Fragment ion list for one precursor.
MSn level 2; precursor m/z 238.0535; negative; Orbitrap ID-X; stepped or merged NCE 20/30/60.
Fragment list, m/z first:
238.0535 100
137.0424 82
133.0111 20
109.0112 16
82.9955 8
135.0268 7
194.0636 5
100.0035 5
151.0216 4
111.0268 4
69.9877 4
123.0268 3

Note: [M-H]- assumed; M = 238.0535 + 1.0073 = 239.0608 Da.
My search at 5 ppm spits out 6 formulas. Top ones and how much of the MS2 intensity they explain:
C6H14ClN5OS +0.1 ppm, 20%
C8H11F2NO5 +1.0 ppm, 3%
C9H15F2NS2 -2.6 ppm, 77%
C11H13NO3S -3.5 ppm, 100%
C11H13NO3S accounts for m/z 194.0636 as C10H12NOS-, something the runner-up C9H15F2NS2 cannot do.
Preferred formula C11H13NO3S -- -3.5 ppm, RDBE 6, strongest fragment support.
Fragment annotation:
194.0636 C10H12NOS-, loss of carbon dioxide (CO2)
137.0424 C8H9S-, loss of C3H3NO3
135.0268 C8H7S-, loss of C3H5NO3
133.0111 C8H5S-, loss of C3H7NO3
109.0112 C6H5S-, loss of C5H7NO3
100.0035 C3H2NO3-, loss of C8H10S
82.9955 C4H3S-, loss of C7H9NO3
Substructure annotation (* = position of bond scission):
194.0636 *CNC(=O)c1cc2c(s1)CCCC2
137.0424 *c1cc2c(s1)CCCC2
135.0268 *c1cc2c(s1)CCCC2
100.0035 *C(=O)NCC(=O)O
Answer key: 2-(4,5,6,7-tetrahydro-1-benzothiophen-2-ylformamido)acetic acid (C11H13NO3S); SMILES O=C(O)CNC(=O)c1cc2c(s1)CCCC2
